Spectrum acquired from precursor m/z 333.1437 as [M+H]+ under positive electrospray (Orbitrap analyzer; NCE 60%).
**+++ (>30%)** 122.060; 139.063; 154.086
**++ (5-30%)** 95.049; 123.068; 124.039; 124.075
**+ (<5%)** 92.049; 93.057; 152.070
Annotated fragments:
154.086 C8H12NO2+, 139.063 C7H9NO2+, 124.075 C7H10NO+, 123.068 C7H9NO+, 122.060 C7H8NO+, 95.049 C6H7O+, 93.057 C6H7N+, 92.049 C6H6N+
Assign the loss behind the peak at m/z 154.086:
C9H9NO3
Neutral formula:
C17H20N2O5
How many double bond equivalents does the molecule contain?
9
In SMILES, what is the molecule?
COc1ccc(NC(=O)Nc2ccc(OC)cc2OC)c(OC)c1
State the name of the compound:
1,3-bis(2,4-dimethoxyphenyl)urea
